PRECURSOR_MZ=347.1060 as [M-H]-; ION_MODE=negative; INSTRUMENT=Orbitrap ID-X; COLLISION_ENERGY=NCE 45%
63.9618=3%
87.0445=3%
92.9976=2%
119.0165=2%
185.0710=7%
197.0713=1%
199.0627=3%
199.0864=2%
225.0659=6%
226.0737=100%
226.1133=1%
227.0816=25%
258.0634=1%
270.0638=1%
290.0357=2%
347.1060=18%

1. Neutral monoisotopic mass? 348.1144
2. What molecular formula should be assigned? C17H20N2O4S
3. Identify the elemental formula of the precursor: C17H19N2O4S-
4. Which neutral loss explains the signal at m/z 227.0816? C4H8O2S
5. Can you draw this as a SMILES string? CC(C)CS(=O)(=O)Nc1ccc2c(c1)N(C(=O)c1ccco1)CC2
